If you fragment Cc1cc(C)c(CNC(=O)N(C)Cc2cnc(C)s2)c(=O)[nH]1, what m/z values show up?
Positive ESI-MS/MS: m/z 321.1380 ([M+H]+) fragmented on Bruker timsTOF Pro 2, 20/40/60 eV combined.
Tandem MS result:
93.059	6
100.023	9
108.082	13
112.023	9
136.077	100
143.064	18
179.082	14
186.070	2
CCS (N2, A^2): 174.0
